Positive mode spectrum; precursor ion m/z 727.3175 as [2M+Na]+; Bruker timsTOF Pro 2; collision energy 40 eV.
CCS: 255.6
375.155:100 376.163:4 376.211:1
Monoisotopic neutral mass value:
352.1648
What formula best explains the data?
C18H20N6O2
